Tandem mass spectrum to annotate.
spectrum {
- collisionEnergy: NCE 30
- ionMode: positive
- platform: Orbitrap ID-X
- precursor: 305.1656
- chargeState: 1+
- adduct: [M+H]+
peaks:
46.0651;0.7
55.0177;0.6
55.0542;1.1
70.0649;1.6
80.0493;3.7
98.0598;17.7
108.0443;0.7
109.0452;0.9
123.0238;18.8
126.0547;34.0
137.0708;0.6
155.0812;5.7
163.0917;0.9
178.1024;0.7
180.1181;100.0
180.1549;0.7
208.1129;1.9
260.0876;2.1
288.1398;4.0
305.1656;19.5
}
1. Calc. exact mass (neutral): 304.1587
2. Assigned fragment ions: 288.1398 C17H19FNO2+; 180.1181 C11H15FN+; 155.0812 C7H11N2O2+; 126.0547 C6H8NO2+; 98.0598 C5H8NO+; 80.0493 C5H6N+
3. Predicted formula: C17H21FN2O2
4. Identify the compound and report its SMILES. O=C1CC(C(=O)N2CCC(Cc3ccc(F)cc3)C2)CCN1
